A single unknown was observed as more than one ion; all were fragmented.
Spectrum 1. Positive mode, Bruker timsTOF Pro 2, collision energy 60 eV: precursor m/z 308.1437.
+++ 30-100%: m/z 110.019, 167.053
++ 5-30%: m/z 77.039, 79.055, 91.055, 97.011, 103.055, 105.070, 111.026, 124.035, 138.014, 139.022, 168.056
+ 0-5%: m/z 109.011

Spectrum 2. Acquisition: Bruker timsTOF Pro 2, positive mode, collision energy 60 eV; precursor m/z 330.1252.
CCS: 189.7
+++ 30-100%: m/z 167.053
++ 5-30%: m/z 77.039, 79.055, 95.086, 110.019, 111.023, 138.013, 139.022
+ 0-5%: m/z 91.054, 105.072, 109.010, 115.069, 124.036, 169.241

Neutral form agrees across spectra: 307.1364 from 308.1437 as [M+H]+; 307.1360 from 330.1252 as [M+Na]+.
Question: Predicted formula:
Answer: C15H21N3O2S
Question: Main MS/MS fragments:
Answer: from the [M+Na]+ precursor, 167.053 C9H11OS+, 139.022 C7H7OS+, 109.010 C6H5S+
Question: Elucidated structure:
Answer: CCCc1cc(C(=O)NC(C)(C)c2noc(C)n2)sc1C
